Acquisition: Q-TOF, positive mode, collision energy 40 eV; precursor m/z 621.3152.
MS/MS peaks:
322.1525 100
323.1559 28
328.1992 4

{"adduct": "[2M+Na]+", "formula": "C17H21N3O2", "fragments": "322.1525 C17H21N3NaO2+"}
